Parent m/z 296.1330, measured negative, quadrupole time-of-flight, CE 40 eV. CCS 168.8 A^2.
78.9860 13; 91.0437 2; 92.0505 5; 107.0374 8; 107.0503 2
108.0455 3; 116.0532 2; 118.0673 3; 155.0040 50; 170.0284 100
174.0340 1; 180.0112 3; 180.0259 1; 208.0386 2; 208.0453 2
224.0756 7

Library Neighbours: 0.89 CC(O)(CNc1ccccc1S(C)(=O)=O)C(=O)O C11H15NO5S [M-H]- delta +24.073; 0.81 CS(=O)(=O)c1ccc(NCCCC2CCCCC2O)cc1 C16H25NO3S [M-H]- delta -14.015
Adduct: [M-H]-
Formula: C15H23NO3S
Precursor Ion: C15H22NO3S-
Fragments: 170.0284 C7H8NO2S-, 155.0040 C6H5NO2S-, 78.9860 CH3O2S-
Rdbe: 5
Smiles: S(C)(=O)(=O)c1ccccc1NCC1(C(O)C(C)C)CC1
